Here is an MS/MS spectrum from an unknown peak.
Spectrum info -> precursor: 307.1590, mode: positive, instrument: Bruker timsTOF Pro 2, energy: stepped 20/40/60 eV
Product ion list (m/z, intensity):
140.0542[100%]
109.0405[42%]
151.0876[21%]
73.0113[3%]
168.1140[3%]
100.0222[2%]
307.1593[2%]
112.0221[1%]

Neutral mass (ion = [M+H]+): 307.1590 - 1.0073 = 306.1517 Da.
Accurate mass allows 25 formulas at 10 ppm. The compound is C15H22N4OS (+1.0 ppm, 7 rings plus double bonds).
Breaking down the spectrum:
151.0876 C8H11N2O+, loss of C7H12N2S
140.0542 C7H10NS+, loss of C8H13N3O
109.0405 C5H5N2O+, loss of C10H18N2S
Likely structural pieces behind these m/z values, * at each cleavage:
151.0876 *C(=O)c1cnn(C(C)C)c1C
140.0542 *C(C)(C)c1ncc(C)s1
109.0405 *C(=O)c1cnn(*)c1C
Output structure Cc1cnc(C(C)(C)NC(=O)c2cnn(C(C)C)c2C)s1, formula C15H22N4OS.
